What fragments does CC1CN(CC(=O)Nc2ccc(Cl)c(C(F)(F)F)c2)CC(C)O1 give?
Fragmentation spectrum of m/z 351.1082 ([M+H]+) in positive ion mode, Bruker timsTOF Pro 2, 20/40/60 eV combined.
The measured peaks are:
strong, above 30% of base peak: [128.107 351.109]
medium, 5-30%: [70.065 110.097 293.067]
weak, below 5%: [84.081]
CCS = 184.3
